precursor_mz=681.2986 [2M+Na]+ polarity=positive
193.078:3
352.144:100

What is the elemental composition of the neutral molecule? C18H20FN3O2
Instrument: Bruker timsTOF Pro 2
Which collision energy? stepped 20/40/60 eV
CCS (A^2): 277.2
